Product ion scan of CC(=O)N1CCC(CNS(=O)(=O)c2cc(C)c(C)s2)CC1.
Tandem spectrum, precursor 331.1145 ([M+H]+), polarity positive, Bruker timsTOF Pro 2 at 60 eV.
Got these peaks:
strong (>30%): 99.026 98.097 127.022
medium (5-30%): 111.027 96.081 67.055 174.989 77.038 112.076
weak (<5%): 78.046 80.049 97.011 79.054 113.108 81.058 84.081 85.010 177.070 84.003 94.066
Collision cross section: 175.3
